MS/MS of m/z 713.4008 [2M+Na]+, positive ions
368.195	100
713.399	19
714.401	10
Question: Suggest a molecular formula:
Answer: C19H27N3O3
Question: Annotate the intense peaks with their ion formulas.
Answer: 368.195 C19H27N3NaO3+
Question: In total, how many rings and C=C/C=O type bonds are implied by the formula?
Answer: 8
Question: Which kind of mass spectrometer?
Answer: Bruker timsTOF Pro 2
Question: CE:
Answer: 20 eV
Question: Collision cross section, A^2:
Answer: 264.0
